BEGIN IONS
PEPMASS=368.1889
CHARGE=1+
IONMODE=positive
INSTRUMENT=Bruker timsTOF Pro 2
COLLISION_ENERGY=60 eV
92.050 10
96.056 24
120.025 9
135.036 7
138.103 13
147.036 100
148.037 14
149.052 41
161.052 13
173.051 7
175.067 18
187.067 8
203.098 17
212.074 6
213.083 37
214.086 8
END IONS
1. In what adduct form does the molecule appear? [M+H]+
2. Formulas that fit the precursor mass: C20H22FN5O (+2.1 ppm), C12H29N7O2S2 (-2.2 ppm), C12H23F6N5O (+2.6 ppm), C16H30FNO5S (-3.4 ppm), C11H25F4N5O4 (-7.2 ppm); 48 CHNOPSFCl formulas within 10 ppm
3. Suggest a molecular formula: C20H22FN5O
4. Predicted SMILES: c1c(C2CC2C)n[nH]c1NC(=O)C1CCN(c2ccc(C#N)cc2F)CC1
